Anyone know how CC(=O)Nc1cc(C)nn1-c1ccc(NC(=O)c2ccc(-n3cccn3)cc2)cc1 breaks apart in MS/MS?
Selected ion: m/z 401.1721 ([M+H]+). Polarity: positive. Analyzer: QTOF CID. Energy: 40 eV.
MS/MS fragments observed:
 ProductMz        int
   359.163         48
   342.137         19
   318.135         43
   300.125          3
   171.056        100
   146.073          3
   145.076          5
   143.061          5
CCS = 211.5
